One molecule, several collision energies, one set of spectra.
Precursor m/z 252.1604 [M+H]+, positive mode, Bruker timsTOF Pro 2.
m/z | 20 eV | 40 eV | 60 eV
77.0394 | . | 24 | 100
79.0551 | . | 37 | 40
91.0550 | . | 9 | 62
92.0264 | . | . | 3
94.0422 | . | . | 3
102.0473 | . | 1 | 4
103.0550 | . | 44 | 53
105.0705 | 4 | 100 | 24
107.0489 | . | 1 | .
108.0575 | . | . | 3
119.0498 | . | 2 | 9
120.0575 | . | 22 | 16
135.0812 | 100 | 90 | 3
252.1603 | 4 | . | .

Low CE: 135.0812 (C9H11O+) most intense. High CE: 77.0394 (C6H5+) most intense.
FRAGMENTS	135.0812 C9H11O+, 120.0575 C8H8O+, 105.0705 C8H9+, 103.0550 C8H7+, 91.0550 C7H7+, 79.0551 C6H7+, 77.0394 C6H5+
FORMULA	C14H21NO3
SMILES	CCCN(CCc1ccc(OC)cc1)CC(=O)O
